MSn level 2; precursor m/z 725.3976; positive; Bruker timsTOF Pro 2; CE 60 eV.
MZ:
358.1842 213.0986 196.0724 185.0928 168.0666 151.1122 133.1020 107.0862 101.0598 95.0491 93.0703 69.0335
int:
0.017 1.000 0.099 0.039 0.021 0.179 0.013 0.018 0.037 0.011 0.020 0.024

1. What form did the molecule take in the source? [2M+H]+
2. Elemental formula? C18H26N4O4
3. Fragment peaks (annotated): 213.0986 C8H13N4O3+; 196.0724 C8H10N3O3+; 151.1122 C10H15O+
4. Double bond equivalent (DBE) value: 8
5. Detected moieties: amide; alcohol; methoxy
6. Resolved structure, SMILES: COC1COCC1n1cc(C(=O)NC23CC4CC(CC(O)(C4)C2)C3)nn1
